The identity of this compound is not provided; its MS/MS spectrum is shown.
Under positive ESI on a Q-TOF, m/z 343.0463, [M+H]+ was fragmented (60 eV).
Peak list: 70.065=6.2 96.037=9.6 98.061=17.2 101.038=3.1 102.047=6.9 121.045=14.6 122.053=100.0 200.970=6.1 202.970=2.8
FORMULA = C14H16BrFN2O2
RDBE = 7
SMILES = CN1CC(C(=O)NCCc2ccc(F)c(Br)c2)CC1=O
